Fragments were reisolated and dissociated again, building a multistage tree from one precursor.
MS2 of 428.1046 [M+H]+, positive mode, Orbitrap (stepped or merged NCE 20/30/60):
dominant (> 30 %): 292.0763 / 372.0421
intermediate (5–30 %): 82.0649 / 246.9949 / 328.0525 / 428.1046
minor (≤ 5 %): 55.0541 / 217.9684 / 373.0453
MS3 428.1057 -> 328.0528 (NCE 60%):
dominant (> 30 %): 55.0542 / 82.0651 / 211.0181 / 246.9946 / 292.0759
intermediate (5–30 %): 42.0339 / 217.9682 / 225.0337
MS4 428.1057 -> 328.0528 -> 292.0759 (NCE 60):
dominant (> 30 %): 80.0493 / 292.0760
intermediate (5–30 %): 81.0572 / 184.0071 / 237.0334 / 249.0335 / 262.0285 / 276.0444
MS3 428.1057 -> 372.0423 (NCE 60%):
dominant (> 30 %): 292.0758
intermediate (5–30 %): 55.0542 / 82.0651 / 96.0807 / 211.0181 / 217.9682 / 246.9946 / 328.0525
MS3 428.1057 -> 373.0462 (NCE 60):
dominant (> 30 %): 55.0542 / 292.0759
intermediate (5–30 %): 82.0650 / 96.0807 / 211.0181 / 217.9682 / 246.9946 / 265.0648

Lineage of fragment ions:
C18H21Cl2FN5O2+ -(C5H8O2)-> C13H13Cl2FN5+ -(ClH)-> C13H12ClFN5+
C18H21Cl2FN5O2+ -(C4H8)-> C14H13Cl2FN5O2+
FORMULA	C18H20Cl2FN5O2
SMILES	CC(C)(C)OC(=O)N1C2CCC1CN(c1nc(Cl)nc3c(F)c(Cl)ncc13)C2
NAME	TERT-BUTYL 3-(2,7-DICHLORO-8-FLUOROPYRIDO[4,3-D]PYRIMIDIN-4-YL)-3,8-DIAZABICYCLO[3.2.1]OCTANE-8-CARBOXYLATE
